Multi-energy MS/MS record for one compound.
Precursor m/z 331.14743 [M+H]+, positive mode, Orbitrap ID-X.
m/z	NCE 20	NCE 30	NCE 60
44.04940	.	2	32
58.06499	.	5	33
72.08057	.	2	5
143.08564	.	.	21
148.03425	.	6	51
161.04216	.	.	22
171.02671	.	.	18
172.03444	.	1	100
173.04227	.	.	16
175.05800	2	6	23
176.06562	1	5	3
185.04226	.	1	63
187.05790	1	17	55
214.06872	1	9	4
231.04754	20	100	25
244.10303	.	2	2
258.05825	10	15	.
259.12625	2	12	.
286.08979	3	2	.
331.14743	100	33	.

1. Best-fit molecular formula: C18H22N2O2S
2. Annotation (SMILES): CCOC(=O)C(C#N)(CCN(C)C)c1csc2ccc(C)cc12
